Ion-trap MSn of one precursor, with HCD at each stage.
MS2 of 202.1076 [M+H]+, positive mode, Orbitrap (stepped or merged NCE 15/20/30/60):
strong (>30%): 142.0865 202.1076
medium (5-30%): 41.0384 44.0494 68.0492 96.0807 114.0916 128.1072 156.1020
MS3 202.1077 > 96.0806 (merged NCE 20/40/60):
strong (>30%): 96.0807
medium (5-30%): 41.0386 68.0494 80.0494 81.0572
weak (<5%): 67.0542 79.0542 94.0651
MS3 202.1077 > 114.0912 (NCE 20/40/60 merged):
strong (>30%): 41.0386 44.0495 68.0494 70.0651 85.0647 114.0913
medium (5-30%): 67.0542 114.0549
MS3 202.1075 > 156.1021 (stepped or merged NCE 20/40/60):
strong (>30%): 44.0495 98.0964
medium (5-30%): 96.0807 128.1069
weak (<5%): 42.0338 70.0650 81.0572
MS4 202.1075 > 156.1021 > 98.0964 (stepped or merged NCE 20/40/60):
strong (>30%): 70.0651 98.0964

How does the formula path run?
C9H16NO4+ -(C3H6O4)-> C6H10N+
C9H16NO4+ -(C3H4O3)-> C6H12NO+
C9H16NO4+ -(CH2O2)-> C8H14NO2+ -(C2H2O2)-> C6H12N+
{"formula": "C9H15NO4", "smiles": "COC1CCCCN(CC(=O)O)C1=O"}
